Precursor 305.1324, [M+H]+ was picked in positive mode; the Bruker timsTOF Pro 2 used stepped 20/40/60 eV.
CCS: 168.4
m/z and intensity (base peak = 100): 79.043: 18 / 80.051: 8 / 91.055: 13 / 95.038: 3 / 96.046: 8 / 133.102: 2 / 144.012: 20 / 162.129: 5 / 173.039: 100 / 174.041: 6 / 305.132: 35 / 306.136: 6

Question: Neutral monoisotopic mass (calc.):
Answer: 304.1245
Question: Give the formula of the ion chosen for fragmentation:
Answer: C16H21N2O2S+
Question: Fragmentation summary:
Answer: 162.129 C11H16N+, 144.012 C5H6NO2S+, 91.055 C7H7+, 80.051 C5H6N+, 79.043 C5H5N+
Question: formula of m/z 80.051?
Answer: C5H6N+
Question: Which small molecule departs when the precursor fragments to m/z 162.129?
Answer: C5H5NO2S
Question: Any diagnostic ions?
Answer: 91.055 = benzyl/tropylium
Question: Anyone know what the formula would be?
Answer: C16H20N2O2S
Question: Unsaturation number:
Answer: 8
Question: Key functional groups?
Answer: sulfonamide, benzene ring, pyridine
Question: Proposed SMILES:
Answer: CC(C)C(c1ccccc1)N(C)S(=O)(=O)c1cccnc1
